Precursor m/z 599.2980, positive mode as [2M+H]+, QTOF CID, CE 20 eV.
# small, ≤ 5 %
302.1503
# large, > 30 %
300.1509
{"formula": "C14H19F2N3O2", "precursor_ion": "C28H39F4N6O4+"}
